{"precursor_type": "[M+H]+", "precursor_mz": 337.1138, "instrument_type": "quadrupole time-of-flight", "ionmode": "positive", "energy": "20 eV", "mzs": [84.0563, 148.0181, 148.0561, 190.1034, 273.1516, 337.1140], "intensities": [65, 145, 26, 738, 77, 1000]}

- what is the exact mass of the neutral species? 336.1056
- What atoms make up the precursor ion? C15H18FN4O2S+
- Annotate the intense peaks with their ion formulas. 190.1034 C12H13FN+, 84.0563 C3H6N3+
- Give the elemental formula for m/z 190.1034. C12H13FN+
- Proposed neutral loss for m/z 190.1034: C3H5N3O2S
- Top-ranked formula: C15H17FN4O2S
- rdbe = 9
- Detected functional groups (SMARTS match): aniline nitrogen, sulfonamide, benzene ring, aryl fluoride
- Title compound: 7'-fluoro-1'-[(1-methyl-1H-1,2,3-triazol-4-yl)sulfonyl]-1',2'-dihydrospiro[cyclopentane-1,3'-indole]
- Candidate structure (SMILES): Cn1cc(S(=O)(=O)N2CC3(CCCC3)c3cccc(F)c32)nn1
